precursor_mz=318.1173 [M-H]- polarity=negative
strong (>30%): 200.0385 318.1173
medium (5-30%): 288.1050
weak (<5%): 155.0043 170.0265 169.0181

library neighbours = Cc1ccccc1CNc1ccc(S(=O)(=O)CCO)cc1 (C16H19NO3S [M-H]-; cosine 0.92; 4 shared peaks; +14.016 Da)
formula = C17H21NO3S
precursor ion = C17H20NO3S-
groups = sulfone, alcohol, aniline nitrogen, benzene ring
smiles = Cc1cccc(C)c1CNc1ccc(S(=O)(=O)CCO)cc1
name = 2-(4-{[(2,6-dimethylphenyl)methyl]amino}benzenesulfonyl)ethan-1-ol
instrument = Bruker timsTOF Pro 2
collision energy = 20 eV
ccs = 180.8
